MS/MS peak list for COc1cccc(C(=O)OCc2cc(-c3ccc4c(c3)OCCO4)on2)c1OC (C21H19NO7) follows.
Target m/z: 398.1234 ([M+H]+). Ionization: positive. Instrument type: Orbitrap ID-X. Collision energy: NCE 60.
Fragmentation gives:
- ≤ 5 %: 79.0541, 109.0284, 109.0647, 137.0234
- 5–30 %: 95.0490, 121.0284, 150.0312, 168.0419
- > 30 %: 122.0362, 165.0547
